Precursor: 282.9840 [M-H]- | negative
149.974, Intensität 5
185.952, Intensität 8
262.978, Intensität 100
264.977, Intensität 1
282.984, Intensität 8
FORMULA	C12H7Cl2FN2O
FRAGMENTS	262.978 C12H5Cl2N2O-, 185.952 C7H2Cl2NO-, 149.974 C7HClNO-
NEUTRAL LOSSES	FH (hydrogen fluoride) to 262.978
GROUPS	amide, benzene ring, pyridine, aryl fluoride, aryl chloride
SMILES	O=C(Nc1cc(Cl)c(Cl)cc1F)c1cccnc1
INSTRUMENT	Bruker timsTOF Pro 2
COLLISION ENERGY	20/40/60 eV combined
CCS	155.2
